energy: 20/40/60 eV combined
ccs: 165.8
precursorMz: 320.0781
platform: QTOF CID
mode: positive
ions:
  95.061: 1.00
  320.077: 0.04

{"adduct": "[M+H]+", "neutral_mass": "319.0699", "formula": "C13H13ClF3N3O", "groups": "aniline nitrogen, benzene ring, imidazole, trifluoromethyl, aryl chloride", "smiles": "Clc1ccc(NCc2nccn2C)c(OCC(F)(F)F)c1"}
